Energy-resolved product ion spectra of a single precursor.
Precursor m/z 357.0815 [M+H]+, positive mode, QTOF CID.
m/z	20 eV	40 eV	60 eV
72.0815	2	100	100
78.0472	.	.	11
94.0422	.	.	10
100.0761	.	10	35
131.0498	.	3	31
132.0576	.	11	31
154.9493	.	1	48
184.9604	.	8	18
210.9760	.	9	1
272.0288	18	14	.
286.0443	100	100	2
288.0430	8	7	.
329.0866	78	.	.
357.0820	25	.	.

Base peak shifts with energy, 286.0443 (C12H17BrNO2+) first, then 72.0815 (C4H10N+) at the top of the ramp.
Annotated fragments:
329.0866 C14H22BrN2O2+, 286.0443 C12H17BrNO2+, 272.0288 C11H15BrNO2+, 184.9604 C7H6BrO+, 154.9493 C6H4Br+, 132.0576 C9H8O+, 131.0498 C9H7O+, 100.0761 C5H10NO+
Empirical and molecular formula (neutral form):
C15H21BrN2O3
Give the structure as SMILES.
CC1C(=O)NCCCN1CC(O)COc1cccc(Br)c1
